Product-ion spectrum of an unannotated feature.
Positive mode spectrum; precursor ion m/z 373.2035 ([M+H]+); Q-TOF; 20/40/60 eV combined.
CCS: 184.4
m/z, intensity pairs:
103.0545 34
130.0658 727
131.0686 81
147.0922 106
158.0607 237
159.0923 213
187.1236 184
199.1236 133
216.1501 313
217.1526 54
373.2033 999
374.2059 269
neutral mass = 372.1950
precursor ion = C23H25N4O+
fragments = 216.1501 C13H18N3+, 158.0607 C10H8NO+, 130.0658 C9H8N+
diagnostic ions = 130.0658 = indolylmethyl (quinolinium)
formula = C23H24N4O
rdbe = 14
groups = amide, benzene ring, indole, piperidine, imidazole
smiles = Cc1ccc2[nH]c(C3CCCN(C(=O)Cc4c[nH]c5ccccc45)C3)nc2c1
